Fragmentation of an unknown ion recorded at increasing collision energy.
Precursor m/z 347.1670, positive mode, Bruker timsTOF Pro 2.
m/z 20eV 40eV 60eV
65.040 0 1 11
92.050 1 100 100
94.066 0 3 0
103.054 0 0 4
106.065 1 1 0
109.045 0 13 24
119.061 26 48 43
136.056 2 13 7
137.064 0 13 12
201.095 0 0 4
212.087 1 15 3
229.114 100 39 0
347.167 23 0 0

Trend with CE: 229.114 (C14H14FN2+) dominant early, 92.050 (C6H6N+) dominant late.
1. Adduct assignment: [M+H]+
2. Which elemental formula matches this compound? C21H19FN4
3. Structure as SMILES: c1cnccc1CNC(Cn1cnc2ccccc21)c1ccc(F)cc1
